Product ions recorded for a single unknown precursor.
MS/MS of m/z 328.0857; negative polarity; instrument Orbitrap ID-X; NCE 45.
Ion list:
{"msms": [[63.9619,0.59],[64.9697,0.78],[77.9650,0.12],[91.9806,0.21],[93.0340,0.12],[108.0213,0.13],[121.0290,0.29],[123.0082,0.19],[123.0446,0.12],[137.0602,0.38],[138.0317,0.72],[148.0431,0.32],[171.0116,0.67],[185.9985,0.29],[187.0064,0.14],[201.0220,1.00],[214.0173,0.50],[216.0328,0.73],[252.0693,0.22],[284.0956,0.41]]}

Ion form [M-H]-; neutral M computed as 328.0857 + 1.0073 = 329.0930.
Within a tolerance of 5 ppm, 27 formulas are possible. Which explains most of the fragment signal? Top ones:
C12H21F2NO3S2 -0.4 ppm, 88%
C14H19NO6S -1.0 ppm, 100%
C9H20ClN5O4S +1.6 ppm, 82%
C11H20FNO7S -4.5 ppm, 85%
Top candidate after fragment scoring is C14H19NO6S at -1.0 ppm with RDBE 6.
Major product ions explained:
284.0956 C13H18NO4S-, loss of carbon dioxide (CO2)
216.0328 C8H10NO4S-, loss of C6H8O2
214.0173 C8H8NO4S-, loss of C6H10O2
201.0220 C8H9O4S-, loss of C6H9NO2
171.0116 C7H7O3S-, loss of C7H11NO3
64.9697 HO2S-, loss of C14H17NO4
63.9619 O2S-, loss of C14H18NO4
Rough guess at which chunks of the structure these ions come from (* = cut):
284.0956 *C1CCN(S(=O)(=O)c2ccc(OC)cc2OC)CC1
216.0328 *N(*)S(=O)(=O)c1ccc(OC)cc1OC
214.0173 *N(*)S(=O)(=O)c1ccc(OC)cc1OC
201.0220 *S(=O)(=O)c1ccc(OC)cc1OC
Annotation: O=S(=O)(c1ccc(OC)cc1OC)N1CCC(C(=O)O)CC1, C14H19NO6S
